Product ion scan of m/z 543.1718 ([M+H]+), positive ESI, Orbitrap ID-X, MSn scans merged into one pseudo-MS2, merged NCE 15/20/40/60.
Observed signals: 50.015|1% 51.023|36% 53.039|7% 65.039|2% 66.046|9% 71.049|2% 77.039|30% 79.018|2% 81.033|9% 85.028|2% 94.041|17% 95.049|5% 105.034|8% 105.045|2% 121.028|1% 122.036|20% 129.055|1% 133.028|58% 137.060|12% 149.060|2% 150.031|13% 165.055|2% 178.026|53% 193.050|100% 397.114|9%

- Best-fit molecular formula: C24H30O14
- Likely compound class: Phenylpropanoids and polyketides > Coumarins and derivatives > Coumarin glycosides
- Propose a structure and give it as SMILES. OC1C(COC2OC(C)C(O)C(O)C2O)OC(Oc2cc3oc(=O)ccc3cc2OC)C(O)C1OC(C)=O
